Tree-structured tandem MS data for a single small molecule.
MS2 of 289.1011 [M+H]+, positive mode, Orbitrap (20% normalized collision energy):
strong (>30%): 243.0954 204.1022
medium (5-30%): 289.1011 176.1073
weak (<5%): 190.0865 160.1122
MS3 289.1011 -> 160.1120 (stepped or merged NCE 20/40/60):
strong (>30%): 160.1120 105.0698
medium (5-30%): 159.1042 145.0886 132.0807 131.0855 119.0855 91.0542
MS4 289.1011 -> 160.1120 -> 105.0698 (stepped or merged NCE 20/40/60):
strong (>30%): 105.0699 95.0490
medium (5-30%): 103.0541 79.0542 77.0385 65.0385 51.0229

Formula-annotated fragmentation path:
C15H17N2O2S+ -(C4H3NO2S)-> C11H14N+ -(C3H5N)-> C8H9+
{"formula": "C15H16N2O2S", "smiles": "Cc1cccc2c1CCN(Cc1nccs1)C2C(=O)O"}
